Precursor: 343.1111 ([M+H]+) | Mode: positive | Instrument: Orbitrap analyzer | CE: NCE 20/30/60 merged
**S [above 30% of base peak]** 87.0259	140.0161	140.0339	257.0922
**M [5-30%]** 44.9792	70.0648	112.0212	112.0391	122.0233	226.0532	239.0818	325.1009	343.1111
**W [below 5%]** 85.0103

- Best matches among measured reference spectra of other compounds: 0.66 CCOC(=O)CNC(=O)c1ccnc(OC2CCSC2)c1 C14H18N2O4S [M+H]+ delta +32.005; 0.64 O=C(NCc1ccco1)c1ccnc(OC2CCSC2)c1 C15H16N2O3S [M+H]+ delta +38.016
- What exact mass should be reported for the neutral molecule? 342.1038
- Neutral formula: C18H18N2O3S
- What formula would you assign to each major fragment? 257.0922 C14H13N2O3+; 239.0818 C14H11N2O2+; 122.0233 C6H4NO2+; 87.0259 C4H7S+; 44.9792 CHS+
- Structure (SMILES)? CC(=O)c1cccc(NC(=O)c2cccnc2OC2CCSC2)c1
